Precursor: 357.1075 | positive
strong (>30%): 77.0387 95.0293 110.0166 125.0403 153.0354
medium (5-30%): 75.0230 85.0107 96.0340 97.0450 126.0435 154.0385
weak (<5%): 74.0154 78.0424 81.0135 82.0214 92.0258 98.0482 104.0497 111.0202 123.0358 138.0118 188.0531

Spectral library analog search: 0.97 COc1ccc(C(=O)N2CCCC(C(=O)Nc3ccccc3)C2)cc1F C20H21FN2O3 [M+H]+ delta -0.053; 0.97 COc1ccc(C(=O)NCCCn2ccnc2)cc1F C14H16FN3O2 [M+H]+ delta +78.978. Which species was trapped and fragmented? [M+H]+. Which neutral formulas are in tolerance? C15H20ClF3O4 (0.0 ppm), C19H17FN2O2S (+2.1 ppm), C9H21ClF3N4O3P (+2.9 ppm), C10H20F4N2O5S (-7.5 ppm), C17H16F4N2S (+9.0 ppm); 110 CHNOPSFCl formulas within 10 ppm. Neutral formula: C19H17FN2O2S. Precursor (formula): C19H18FN2O2S+. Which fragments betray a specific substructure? 77.0387 = phenyl. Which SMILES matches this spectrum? c1cccc(-c2nc(CCNC(=O)c3ccc(OC)c(F)c3)cs2)c1. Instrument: Bruker timsTOF Pro 2. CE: 60 eV. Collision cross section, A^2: 183.9.
